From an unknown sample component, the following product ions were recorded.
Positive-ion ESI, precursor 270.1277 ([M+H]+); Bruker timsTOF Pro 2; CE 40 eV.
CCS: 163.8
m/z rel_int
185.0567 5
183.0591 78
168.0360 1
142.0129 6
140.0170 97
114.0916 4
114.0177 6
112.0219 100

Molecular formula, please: C12H19N3O2S
Substructure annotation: amide, tertiary amine, morpholine, thiazole
Molecule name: 2-ethyl-N-[2-(morpholin-4-yl)ethyl]-1,3-thiazole-5-carboxamide
Write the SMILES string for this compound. CCc1ncc(C(=O)NCCN2CCOCC2)s1
